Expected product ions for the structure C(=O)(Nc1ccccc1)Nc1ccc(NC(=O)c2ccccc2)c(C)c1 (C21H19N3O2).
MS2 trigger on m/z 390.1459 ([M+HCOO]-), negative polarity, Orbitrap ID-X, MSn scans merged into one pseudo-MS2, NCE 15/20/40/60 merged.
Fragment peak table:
big peaks (over 30%): m/z 225.103, 344.140
mid-size peaks (5 to 30%): m/z 92.050, 147.056, 207.092, 251.082
small peaks (up to 5%): m/z 41.998, 119.061, 173.035, 210.079, 233.072
